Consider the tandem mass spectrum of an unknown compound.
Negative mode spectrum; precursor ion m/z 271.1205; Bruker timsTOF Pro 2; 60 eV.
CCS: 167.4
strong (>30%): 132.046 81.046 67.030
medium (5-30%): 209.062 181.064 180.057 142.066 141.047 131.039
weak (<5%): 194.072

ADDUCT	[M-H]-
FORMULA	C14H16N4O2
SMILES	CNC(=O)c1ccc(C)c(NC(=O)c2cncn2C)c1
